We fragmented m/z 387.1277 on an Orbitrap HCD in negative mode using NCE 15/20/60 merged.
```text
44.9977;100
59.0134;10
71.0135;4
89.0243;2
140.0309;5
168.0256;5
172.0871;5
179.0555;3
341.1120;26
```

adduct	[M+HCOO]-
neutral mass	342.1292
formula	C18H16F2N4O
precursor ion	C19H17F2N4O3-
rdbe	12
smiles	Cc1cc(NC(=O)NCc2ccc(F)c(F)c2)nn1-c1ccccc1
